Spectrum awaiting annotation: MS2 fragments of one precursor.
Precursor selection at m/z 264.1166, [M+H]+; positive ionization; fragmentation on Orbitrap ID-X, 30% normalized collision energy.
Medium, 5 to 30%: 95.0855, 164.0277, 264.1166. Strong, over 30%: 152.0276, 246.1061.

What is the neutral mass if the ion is [M+H]+? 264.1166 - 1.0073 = 263.1093 Da.
How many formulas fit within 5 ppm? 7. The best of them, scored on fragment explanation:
C13H17N3OS +0.3 ppm, 100%
C12H19ClFNO2 +1.9 ppm, 100%
C11H19FNO3P +2.5 ppm, 100%
C10H18FN3O2S -4.0 ppm, 72%
Rather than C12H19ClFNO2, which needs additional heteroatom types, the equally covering C13H17N3OS is selected (+0.3 ppm, RDBE 7).
Proposed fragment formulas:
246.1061 C13H16N3S+, loss of water (H2O)
164.0277 C7H6N3S+, loss of C6H12O
152.0276 C6H6N3S+, loss of C7H12O
95.0855 C7H11+, loss of C6H7N3OS
Formula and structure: C13H17N3OS; OC1(CNc2ncnc3sccc23)CCCCC1
Isomers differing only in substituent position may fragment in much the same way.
